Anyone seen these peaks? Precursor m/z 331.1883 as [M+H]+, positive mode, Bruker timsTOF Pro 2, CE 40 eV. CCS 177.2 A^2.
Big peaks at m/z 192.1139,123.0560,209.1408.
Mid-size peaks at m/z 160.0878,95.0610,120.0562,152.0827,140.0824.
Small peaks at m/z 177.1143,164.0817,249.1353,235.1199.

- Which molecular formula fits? C16H22N6O2
- Which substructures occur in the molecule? amide; methoxy; aniline nitrogen; pyrrolidine; imidazole; pyrimidine
- Compound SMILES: O(C)C1CC(CNC(=O)Cn2ccnc2C)N(c2ccncn2)C1
